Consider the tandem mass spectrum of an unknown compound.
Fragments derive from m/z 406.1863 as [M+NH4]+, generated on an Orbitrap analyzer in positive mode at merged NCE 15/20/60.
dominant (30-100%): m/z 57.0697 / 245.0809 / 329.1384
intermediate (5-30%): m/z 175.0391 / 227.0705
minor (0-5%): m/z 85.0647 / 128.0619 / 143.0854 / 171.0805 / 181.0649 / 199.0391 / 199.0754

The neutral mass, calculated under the [M+NH4]+ assumption, is 406.1863 - 18.0338 = 388.1525 Da.
There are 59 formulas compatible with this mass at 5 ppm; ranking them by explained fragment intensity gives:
C21H24O7 +0.7 ppm, 100%
C11H22F2N6O7 +1.7 ppm, 89%
C12H26FN4O7P +0.4 ppm, 86%
C13H26ClFN4O6 0.0 ppm, 83%
Selected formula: C21H24O7 (error +0.7 ppm, RDBE 10).
Reading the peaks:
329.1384 C19H21O5+, loss of C2H7NO2
245.0809 C14H13O4+, loss of C7H15NO3
227.0705 C14H11O3+, loss of C7H17NO4
199.0754 C13H11O2+, loss of C8H17NO5
175.0391 C10H7O3+, loss of C11H21NO4
85.0647 C5H9O+, loss of C16H19NO6
57.0697 C4H9+, loss of C17H19NO7; butyl cation
Organisms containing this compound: Ammi visnaga, Ferulopsis hystrix
Matched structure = Visnadine, C21H24O7, CCC(C)C(=O)OC1C(OC(C)=O)c2c(ccc3ccc(=O)oc23)OC1(C)C
